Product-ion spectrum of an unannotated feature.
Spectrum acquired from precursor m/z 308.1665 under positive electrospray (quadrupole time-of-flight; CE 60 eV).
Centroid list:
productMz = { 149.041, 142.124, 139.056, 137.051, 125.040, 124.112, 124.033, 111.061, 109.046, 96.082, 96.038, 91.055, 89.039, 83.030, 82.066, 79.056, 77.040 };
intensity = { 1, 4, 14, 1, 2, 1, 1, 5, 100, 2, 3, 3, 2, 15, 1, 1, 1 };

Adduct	[M+H]+
Formula	C17H22FNO3
Groups	amide, methoxy, benzene ring, pyrrolidine, aryl fluoride
Smiles	COc1ccc(F)cc1CC(=O)N1CCC2(CCCOC2)C1
